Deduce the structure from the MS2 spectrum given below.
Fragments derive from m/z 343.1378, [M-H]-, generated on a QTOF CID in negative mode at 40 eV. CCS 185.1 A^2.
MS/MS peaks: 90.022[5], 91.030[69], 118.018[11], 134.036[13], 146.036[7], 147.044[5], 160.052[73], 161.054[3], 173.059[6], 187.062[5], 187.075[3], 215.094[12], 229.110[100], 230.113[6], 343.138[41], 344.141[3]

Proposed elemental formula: C18H18F2N4O. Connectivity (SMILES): N#Cc1c[nH]c(C(=O)NC2CCCN(Cc3c(F)cccc3F)C2)c1.
